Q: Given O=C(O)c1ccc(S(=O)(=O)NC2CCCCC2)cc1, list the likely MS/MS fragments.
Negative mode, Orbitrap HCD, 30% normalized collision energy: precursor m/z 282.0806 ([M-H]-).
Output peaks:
DOMINANT, 30-100%: 238.090
INTERMEDIATE, 5-30%: 139.993 162.059
MINOR, 0-5%: 63.962 282.080
